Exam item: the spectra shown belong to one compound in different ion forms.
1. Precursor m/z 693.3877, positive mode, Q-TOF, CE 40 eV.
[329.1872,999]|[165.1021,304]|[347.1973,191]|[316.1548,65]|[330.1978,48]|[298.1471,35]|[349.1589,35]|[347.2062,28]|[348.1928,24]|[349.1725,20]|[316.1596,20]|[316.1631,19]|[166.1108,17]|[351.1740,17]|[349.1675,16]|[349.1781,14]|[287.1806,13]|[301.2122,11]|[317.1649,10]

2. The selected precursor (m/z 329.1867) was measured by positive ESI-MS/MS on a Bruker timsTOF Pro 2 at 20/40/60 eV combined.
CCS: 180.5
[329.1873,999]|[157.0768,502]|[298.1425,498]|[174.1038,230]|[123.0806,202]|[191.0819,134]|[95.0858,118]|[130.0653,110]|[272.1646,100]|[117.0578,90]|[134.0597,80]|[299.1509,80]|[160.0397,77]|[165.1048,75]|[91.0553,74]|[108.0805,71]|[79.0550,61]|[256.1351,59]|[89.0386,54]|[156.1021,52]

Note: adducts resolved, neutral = 346.1902 from 693.3877 as [2M+H]+; 346.1900 from 329.1867 as [M+H-H2O]+.
Neutral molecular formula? C19H26N2O4. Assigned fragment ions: from the [M+H-H2O]+ precursor, 298.1425 C18H20NO3+; 191.0819 C10H11N2O2+; 157.0768 C10H9N2+; 123.0806 C8H11O+; 95.0858 C7H11+. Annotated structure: C1CCC(CC(=O)O)(CC(=O)Nc2cc(C(=O)NC)ccc2C)CC1.
